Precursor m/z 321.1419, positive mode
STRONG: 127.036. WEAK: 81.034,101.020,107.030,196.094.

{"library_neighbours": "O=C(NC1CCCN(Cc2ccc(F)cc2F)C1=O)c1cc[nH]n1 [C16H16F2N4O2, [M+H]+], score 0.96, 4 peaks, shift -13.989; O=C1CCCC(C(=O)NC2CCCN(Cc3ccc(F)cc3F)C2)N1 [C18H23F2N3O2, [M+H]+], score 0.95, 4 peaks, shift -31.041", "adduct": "[M+H]+", "neutral_mass": "320.1336", "formula": "C17H18F2N2O2", "fragments": "127.036 C7H5F2+, 107.030 C7H4F+", "smiles": "O=C(NCc1ccco1)C1CCCN1Cc1cccc(F)c1F", "name": "1-[(2,3-difluorophenyl)methyl]-N-[(furan-2-yl)methyl]pyrrolidine-2-carboxamide", "instrument": "Bruker timsTOF Pro 2", "collision_energy": "60 eV", "ccs": "169.9"}
